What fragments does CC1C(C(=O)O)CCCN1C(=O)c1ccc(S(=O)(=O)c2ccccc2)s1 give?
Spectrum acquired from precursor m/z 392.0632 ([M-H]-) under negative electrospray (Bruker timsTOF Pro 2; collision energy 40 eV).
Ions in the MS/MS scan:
{96.975, 3; 125.006, 9 = C6H5OS-; 141.001, 32 = C6H5O2S-; 222.990, 100 = C10H7O2S2-}
